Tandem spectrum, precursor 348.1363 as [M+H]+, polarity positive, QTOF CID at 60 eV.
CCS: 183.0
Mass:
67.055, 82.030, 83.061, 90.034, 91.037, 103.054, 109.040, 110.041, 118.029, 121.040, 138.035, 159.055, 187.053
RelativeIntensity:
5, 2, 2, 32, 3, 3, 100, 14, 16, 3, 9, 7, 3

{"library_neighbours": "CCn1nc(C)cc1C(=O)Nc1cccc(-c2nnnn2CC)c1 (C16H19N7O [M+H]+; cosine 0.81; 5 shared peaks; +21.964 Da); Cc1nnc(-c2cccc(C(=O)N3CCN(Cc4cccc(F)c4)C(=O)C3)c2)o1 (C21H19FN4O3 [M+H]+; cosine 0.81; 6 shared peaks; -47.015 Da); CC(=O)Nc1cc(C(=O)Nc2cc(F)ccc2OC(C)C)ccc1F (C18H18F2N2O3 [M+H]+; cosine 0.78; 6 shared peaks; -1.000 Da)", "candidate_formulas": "C17H18FN3O4 (+2.6 ppm), C10H21N9OS2 (-5.8 ppm), C12H27ClFN3OS2 (+6.4 ppm), C13H27Cl2NO5 (+6.9 ppm); 74 CHNOPSFCl formulas within 10 ppm", "formula": "C17H18FN3O4", "fragments": "118.029 C7H4NO+, 109.040 C5H5N2O+, 90.034 C6H4N+", "groups": "carboxylic acid; amide; benzene ring; pyrazole; aryl fluoride", "smiles": "Cc1c(C(=O)Nc2cc(C(=O)O)ccc2F)cnn1C1CCOCC1"}
